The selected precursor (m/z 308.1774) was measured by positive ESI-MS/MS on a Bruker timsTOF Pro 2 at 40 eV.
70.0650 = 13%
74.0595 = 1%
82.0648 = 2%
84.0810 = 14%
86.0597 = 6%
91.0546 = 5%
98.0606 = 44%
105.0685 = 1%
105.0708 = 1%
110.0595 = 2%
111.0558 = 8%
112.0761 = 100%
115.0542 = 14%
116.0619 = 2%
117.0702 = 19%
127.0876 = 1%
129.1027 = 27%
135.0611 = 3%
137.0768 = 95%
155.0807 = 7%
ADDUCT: [M+H]+
CANDIDATE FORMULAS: C9H22FN9S (-0.5 ppm), C16H22FN3O2 (+1.7 ppm), C14H27FNO3P (-3.7 ppm), C14H21F4N3 (+9.6 ppm); 15 CHNOPSFCl formulas within 10 ppm
FORMULA: C16H22FN3O2
PRECURSOR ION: C16H23FN3O2+
FRAGMENTS: 137.0768 C9H10F+, 129.1027 C6H13N2O+, 117.0702 C9H9+, 112.0761 C6H10NO+, 98.0606 C5H8NO+
DIAGNOSTIC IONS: 91.0546 = benzyl/tropylium, 84.0810 = tetrahydropyridinium (piperidine type)
SMILES: Cc1cc(F)ccc1CCNC(=O)NC1CCC(=O)N(C)C1
